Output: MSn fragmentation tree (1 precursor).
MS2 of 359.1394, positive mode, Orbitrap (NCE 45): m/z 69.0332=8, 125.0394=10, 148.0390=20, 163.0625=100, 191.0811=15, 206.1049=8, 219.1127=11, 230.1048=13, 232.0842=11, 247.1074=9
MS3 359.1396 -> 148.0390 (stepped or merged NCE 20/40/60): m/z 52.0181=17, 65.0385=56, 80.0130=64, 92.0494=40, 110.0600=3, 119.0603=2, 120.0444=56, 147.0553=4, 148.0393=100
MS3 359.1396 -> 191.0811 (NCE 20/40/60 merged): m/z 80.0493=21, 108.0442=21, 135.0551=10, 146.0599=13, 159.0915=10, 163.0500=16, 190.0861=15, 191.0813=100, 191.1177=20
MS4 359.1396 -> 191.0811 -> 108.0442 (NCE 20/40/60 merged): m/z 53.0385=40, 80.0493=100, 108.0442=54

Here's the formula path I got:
C19H20FN2O4+ -(C11H14FNO2)-> C8H6NO2+
C19H20FN2O4+ -(C9H9FO2)-> C10H11N2O2+
adduct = [M+H]+
formula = C19H19FN2O4
smiles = C(Oc1ccccc1F)C(=O)Nc1ccc(OC)c(N2CCCC2=O)c1
